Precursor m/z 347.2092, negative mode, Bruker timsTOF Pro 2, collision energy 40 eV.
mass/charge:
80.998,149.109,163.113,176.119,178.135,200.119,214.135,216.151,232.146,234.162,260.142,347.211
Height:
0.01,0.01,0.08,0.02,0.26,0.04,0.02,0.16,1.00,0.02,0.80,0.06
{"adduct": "[M-H]-", "formula": "C18H28N4O3", "smiles": "Cn1nc(C2CCCCC2)cc1NC(=O)CCC(=O)N1CCOCC1"}
